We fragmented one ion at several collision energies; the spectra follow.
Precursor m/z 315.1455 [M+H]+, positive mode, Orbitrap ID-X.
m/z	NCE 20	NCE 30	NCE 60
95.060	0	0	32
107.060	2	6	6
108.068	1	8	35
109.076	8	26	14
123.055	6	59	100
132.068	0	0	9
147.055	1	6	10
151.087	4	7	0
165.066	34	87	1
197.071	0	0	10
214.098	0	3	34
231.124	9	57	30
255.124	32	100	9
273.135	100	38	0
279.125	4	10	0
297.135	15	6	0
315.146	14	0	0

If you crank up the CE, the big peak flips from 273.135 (C14H17N4O2+) to 123.055 (C6H7N2O+).
1. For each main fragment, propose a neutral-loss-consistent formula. 297.135 C16H17N4O2+; 273.135 C14H17N4O2+; 255.124 C14H15N4O+; 231.124 C12H15N4O+; 214.098 C12H12N3O+; 165.066 C8H9N2O2+; 123.055 C6H7N2O+; 109.076 C6H9N2+
2. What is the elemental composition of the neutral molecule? C16H18N4O3
3. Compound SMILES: CC(=O)Nc1ccc(Oc2ccc(NC(C)=O)c(N)c2)cc1N
